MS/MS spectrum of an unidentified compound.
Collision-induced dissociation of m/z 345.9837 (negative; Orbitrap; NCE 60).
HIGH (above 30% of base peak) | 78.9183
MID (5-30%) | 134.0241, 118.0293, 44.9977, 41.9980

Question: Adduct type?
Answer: [M-H]-
Question: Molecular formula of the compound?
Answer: C14H10BrN3O3
Question: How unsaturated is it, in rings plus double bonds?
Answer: 11
Question: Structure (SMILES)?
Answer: c1c(Br)cncc1C(=O)NN=Cc1ccc2c(c1)OCO2
